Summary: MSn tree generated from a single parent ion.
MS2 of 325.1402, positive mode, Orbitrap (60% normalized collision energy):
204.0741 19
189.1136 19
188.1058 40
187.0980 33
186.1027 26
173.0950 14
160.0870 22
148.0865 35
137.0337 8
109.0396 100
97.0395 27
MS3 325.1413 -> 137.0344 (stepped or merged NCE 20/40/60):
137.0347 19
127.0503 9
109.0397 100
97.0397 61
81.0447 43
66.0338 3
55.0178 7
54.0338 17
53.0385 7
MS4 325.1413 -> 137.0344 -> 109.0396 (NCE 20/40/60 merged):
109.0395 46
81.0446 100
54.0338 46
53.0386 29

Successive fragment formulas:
C16H17N6O2+ -(C10H12N4)-> C6H5N2O2+ -(CO)-> C5H5N2O+
ADDUCT	[M+H]+
FORMULA	C16H16N6O2
SMILES	Cn1cc(-c2cc(CNC(=O)Cn3ncccc3=O)ccn2)cn1
